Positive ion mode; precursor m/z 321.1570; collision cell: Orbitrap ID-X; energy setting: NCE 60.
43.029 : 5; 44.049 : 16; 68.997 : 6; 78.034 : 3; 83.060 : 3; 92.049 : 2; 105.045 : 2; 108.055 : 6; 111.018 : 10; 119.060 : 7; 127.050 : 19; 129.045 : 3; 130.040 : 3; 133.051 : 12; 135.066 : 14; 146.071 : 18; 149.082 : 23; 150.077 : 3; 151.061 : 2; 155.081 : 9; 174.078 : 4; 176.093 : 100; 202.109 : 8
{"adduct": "[M+H]+", "formula": "C16H16N8", "precursor_ion": "C16H17N8+", "name": "3-[4-(9-methyl-9H-purin-6-yl)piperazin-1-yl]pyridine-4-carbonitrile", "smiles": "Cn1cnc2c(N3CCN(c4cnccc4C#N)CC3)ncnc21"}
